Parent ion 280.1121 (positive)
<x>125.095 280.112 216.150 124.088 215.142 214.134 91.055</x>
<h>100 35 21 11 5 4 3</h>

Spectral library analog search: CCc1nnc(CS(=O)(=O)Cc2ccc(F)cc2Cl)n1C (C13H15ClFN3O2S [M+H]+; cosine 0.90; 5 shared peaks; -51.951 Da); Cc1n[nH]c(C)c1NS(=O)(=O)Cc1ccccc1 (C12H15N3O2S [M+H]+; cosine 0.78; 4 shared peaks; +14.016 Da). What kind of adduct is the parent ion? [M+H]+. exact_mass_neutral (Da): 279.1041. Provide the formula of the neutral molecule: C13H17N3O2S. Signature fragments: 91.055 = benzyl/tropylium. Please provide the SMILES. CCc1nnc(CS(=O)(=O)Cc2ccccc2)n1C. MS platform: Bruker timsTOF Pro 2. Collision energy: 20 eV. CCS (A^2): 162.4.
